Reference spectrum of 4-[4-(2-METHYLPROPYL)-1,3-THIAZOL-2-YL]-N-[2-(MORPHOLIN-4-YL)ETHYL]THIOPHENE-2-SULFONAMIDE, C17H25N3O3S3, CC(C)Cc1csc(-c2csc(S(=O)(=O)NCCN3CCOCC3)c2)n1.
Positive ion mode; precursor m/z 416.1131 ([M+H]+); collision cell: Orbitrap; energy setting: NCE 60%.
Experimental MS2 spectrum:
>30%: 179.994 [C8H6NS2+] / 114.092 [C6H12NO+] / 100.076 [C5H10NO+] / 70.065 [C4H8N+]. 5-30%: 288.020 [C11H14NO2S3+] / 223.050 / 222.042 [C11H12NS2+] / 88.076 [C4H10NO+] / 86.097 [C5H12N+] / 84.081 [C5H10N+] / 42.034 [C2H4N+]. <5%: 224.057 [C11H14NS2+].
